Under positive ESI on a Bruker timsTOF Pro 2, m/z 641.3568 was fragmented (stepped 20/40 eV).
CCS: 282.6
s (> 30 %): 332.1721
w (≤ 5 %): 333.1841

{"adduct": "[2M+Na]+", "formula": "C19H23N3O"}
